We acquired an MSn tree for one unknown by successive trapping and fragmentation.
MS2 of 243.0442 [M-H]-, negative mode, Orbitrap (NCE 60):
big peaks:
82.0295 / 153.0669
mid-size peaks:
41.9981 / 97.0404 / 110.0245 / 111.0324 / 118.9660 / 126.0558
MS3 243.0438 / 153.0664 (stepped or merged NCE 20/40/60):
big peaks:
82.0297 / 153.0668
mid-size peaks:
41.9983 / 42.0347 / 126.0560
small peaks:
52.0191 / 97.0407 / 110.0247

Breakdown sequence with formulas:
C9H11N2O4S-, minus C2H2O2S gives C7H9N2O2-
Formula	C9H12N2O4S
Name	Pidotimod
Smiles	O=C1CCC(C(=O)N2CSCC2C(=O)O)N1
